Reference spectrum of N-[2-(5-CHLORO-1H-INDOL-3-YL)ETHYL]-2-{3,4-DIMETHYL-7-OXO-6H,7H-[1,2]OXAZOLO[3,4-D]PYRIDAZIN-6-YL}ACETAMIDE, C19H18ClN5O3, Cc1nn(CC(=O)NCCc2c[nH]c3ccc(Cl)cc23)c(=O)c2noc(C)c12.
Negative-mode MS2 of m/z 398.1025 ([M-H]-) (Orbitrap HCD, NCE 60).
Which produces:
41.9979(999)
99.0191(722)
123.0553(716)
134.0349(705)
82.0290(467)
107.0241(281)
163.0374(219)
64.0185(168)
